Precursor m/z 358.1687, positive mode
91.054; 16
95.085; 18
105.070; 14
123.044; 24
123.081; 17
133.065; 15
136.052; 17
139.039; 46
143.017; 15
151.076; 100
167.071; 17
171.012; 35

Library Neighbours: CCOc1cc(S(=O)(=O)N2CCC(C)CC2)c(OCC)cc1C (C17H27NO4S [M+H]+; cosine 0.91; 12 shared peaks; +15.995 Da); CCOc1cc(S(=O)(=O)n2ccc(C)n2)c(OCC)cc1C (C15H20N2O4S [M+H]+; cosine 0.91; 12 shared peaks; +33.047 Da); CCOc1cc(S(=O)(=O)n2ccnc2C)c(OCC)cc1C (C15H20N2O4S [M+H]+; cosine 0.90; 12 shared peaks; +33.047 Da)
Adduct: [M+H]+
Formula: C17H27NO5S
Name: 4-(2,5-diethoxy-4-methylbenzenesulfonyl)-2,6-dimethylmorpholine
Smiles: C1C(C)OC(C)CN1S(=O)(=O)c1cc(OCC)c(C)cc1OCC
Instrument: Bruker timsTOF Pro 2
Collision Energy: 40 eV
Ccs: 183.4
